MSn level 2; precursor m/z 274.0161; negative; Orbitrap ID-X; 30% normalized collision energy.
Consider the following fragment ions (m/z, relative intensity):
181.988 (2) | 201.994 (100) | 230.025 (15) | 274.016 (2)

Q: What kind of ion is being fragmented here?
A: [M-H]-
Q: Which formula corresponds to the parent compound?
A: C11H8F3NO2S
Q: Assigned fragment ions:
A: 230.025 C10H7F3NS-, 201.994 C8H3F3NS-
Q: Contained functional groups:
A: carboxylic acid; benzene ring; thiazole; trifluoromethyl
Q: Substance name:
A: 3-[5-(trifluoromethyl)-1,3-benzothiazol-2-yl]propanoic acid
Q: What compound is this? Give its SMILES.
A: O=C(O)CCc1nc2cc(C(F)(F)F)ccc2s1
